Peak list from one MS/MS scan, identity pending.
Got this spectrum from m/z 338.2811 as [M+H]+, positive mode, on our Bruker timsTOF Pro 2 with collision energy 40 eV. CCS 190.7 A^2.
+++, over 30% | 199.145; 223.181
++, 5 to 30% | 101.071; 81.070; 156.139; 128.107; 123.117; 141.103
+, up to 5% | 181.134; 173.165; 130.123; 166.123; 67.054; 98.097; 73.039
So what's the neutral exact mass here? 337.2729
Top-ranked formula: C19H35N3O2
SMILES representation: CC1CN(CCCNC(=O)NCC2CCCC3(CC3)C2)CC(C)O1
